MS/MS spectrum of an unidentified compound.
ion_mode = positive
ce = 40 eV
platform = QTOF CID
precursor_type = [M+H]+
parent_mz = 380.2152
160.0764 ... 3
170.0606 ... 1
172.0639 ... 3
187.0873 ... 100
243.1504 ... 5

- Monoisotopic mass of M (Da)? 379.2071
- Parent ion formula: C20H28F2N3O2+
- Suggest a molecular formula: C20H27F2N3O2
- Which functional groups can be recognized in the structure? methoxy, tertiary amine, benzene ring, pyrrolidine, pyrazole
- Name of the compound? 1-tert-butyl-4-{[(3S)-3-(difluoromethoxy)pyrrolidin-1-yl]methyl}-3-(3-methoxyphenyl)-1H-pyrazole
- Can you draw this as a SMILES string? COc1cccc(-c2nn(C(C)(C)C)cc2CN2CCC(OC(F)F)C2)c1
